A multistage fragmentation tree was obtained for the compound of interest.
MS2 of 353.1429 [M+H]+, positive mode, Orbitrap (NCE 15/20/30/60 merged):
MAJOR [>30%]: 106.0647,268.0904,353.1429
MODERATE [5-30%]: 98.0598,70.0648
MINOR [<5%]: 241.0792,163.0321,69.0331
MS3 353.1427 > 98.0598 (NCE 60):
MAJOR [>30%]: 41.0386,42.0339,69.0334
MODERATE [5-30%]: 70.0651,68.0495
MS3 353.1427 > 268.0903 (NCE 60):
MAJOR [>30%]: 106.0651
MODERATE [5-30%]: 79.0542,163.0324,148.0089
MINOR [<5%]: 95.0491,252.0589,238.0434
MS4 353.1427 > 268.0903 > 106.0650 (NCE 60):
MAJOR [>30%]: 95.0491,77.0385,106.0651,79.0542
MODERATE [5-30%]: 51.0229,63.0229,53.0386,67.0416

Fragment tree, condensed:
C19H21N4OS+ -(C14H13N3S)-> C5H8NO+
C19H21N4OS+ -(C4H7NO)-> C15H14N3S+ -(C8H6N2S)-> C7H8N+
- State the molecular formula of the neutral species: C19H20N4OS
- Can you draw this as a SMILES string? CCc1cc2c(Nc3ccc(CN4CCCC4=O)cc3)ncnc2s1
